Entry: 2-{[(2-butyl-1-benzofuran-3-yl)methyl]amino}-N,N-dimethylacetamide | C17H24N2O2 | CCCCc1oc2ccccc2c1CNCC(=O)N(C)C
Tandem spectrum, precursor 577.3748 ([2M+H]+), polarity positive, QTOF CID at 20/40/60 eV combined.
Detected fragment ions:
strong (>30%): 145.065 187.112 289.192
medium (5-30%): 103.088 115.088
CCS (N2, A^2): 239.0
